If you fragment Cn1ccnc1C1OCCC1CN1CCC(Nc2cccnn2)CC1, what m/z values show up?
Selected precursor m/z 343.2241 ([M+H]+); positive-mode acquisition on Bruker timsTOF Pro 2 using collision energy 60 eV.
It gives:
96.056 (17, C4H6N3+), 96.082 (17, C6H10N+), 98.097 (11, C6H12N+), 120.056 (12, C6H6N3+), 133.064 (15), 134.072 (10, C7H8N3+), 148.087 (100, C8H10N3+), 165.103 (20, C9H13N2O+)
Collision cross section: 179.7
